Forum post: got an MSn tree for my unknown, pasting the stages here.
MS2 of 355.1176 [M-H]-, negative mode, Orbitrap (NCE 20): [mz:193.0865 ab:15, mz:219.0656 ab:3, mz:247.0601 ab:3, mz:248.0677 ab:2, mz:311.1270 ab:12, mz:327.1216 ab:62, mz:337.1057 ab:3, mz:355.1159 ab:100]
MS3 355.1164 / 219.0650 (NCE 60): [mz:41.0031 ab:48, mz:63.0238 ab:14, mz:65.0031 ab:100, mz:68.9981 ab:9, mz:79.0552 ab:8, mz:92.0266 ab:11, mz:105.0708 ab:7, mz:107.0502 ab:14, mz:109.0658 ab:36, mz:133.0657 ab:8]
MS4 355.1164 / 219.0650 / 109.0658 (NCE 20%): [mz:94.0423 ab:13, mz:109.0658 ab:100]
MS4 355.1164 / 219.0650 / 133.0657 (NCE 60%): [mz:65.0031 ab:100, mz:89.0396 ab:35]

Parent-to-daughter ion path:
C20H19O6-, minus C8H8O2 gives C12H11O4-, minus C5H2O3 gives C7H9O-
C20H19O6-, minus C8H8O2 gives C12H11O4-, minus C3H2O3 gives C9H9O-
Formula	C20H20O6
Class	Flavans
Name	(2S,3S)-3,5,7-Trihydroxy-2-(4-hydroxyphenyl)-8-(3-methylbut-2-enyl)-2,3-dihydrochromen-4-one
Smiles	CC(C)=CCc1c(O)cc(O)c2c1OC(c1ccc(O)cc1)C(O)C2=O
